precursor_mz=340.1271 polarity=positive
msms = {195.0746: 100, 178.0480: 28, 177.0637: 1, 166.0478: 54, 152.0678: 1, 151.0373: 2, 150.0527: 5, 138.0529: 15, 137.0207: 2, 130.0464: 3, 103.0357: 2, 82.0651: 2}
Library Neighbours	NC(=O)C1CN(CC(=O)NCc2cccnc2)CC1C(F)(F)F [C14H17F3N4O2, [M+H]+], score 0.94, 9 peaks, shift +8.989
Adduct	[M+H]+
Formula	C16H16F3N3O2
Precursor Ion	C16H17F3N3O2+
Smiles	NC(=O)C1CN(Cc2cc(-c3ccccc3)on2)CC1C(F)(F)F
Instrument	Bruker timsTOF Pro 2
Collision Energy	40 eV
Ccs	177.4
